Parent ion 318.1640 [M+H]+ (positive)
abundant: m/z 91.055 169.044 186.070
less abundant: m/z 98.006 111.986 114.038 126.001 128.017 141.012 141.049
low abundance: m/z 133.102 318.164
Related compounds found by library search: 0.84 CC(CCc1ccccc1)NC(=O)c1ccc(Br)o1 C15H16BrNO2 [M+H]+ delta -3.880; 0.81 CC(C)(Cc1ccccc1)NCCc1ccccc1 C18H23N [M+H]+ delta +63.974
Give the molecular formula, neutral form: C17H23N3OS
Exercise: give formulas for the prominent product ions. 186.070 C7H12N3OS+, 169.044 C7H9N2OS+, 91.055 C7H7+
Which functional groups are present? amide, primary amine, benzene ring, thiazole
Which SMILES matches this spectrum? CCC(Cc1ccccc1)N(CC)C(=O)c1csc(CN)n1
Putative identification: 2-(aminomethyl)-N-ethyl-N-(1-phenylbutan-2-yl)-1,3-thiazole-4-carboxamide
Which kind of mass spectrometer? Bruker timsTOF Pro 2
CE: 20/40/60 eV combined
CCS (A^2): 171.6
